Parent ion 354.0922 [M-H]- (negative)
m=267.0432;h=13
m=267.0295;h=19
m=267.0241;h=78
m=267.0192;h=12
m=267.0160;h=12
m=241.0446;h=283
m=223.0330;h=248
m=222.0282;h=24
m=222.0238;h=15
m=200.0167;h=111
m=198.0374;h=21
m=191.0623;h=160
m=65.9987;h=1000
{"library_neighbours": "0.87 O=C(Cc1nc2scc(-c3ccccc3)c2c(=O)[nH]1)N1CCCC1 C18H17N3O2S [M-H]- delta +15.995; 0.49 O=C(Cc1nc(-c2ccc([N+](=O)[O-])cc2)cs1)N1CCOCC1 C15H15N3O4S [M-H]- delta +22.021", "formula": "C18H17N3O3S", "fragments": "267.0241 C14H7N2O2S-; 241.0446 C13H9N2OS-; 223.0330 C13H7N2S-; 65.9987 C3NO-", "smiles": "O=C(Cc1nc2scc(-c3ccccc3)c2c(=O)[nH]1)N1CCOCC1", "instrument": "Bruker timsTOF Pro 2", "collision_energy": "60 eV", "ccs": "184.6"}
